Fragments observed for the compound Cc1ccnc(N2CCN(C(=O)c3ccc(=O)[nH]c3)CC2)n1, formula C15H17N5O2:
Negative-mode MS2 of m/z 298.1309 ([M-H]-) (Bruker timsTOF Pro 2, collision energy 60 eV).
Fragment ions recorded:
93.0227 100
94.0301 34
107.0619 9
108.0571 10
119.0251 24
121.0162 5
122.0239 5
122.0725 2
133.0410 15
134.0722 5
161.0341 2
CCS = 181.1
